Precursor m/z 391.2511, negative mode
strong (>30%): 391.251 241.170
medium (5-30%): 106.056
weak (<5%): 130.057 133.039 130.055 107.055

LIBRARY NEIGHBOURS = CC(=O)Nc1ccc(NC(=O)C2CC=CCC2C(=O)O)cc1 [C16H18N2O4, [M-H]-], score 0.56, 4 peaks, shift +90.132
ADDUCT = [M-H]-
NEUTRAL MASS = 392.2576
CANDIDATE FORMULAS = C21H33FN4O2 (-1.0 ppm), C24H32N4O (+1.9 ppm), C21H36N4OS (-6.6 ppm), C17H37N4O4P (+8.0 ppm); 30 CHNOPSFCl formulas within 10 ppm
FORMULA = C24H32N4O
FRAGMENTS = 241.170 C16H21N2-; 133.039 C7H5N2O-
RDBE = 11
SMILES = Cc1nn(C)c(C)c1CC(=O)Nc1ccccc1NC12CC3CC(CC(C3)C1)C2
NAME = N-{2-[(adamantan-1-yl)amino]phenyl}-2-(1,3,5-trimethyl-1H-pyrazol-4-yl)acetamide
INSTRUMENT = Bruker timsTOF Pro 2
COLLISION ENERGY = stepped 20/40/60 eV
CCS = 196.5
